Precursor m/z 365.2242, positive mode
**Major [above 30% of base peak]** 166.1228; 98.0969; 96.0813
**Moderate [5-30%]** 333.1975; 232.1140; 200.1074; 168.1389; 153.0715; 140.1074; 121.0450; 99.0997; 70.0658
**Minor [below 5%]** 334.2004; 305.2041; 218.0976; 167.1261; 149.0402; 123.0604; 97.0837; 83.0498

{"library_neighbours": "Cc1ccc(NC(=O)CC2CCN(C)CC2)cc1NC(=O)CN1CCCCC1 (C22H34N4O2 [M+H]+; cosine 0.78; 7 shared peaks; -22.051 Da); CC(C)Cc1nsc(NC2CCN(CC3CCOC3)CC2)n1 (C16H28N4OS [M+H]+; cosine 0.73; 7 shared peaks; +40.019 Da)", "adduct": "[M+H]+", "formula": "C20H29FN2O3", "fragments": "333.1975 C19H26FN2O2+; 166.1228 C10H16NO+; 153.0715 C9H10FO+; 140.1074 C8H14NO+; 121.0450 C8H6F+; 98.0969 C6H12N+; 96.0813 C6H10N+; 70.0658 C4H8N+", "neutral_losses": "CH4O (methanol) to 333.1975", "rdbe": "7", "name": "2-(2-fluorophenyl)-2-methoxy-N-{1-[(oxolan-3-yl)methyl]piperidin-4-yl}propanamide", "smiles": "COC(C)(C(=O)NC1CCN(CC2CCOC2)CC1)c1ccccc1F", "instrument": "Bruker timsTOF Pro 2", "collision_energy": "40 eV", "ccs": "183.6"}
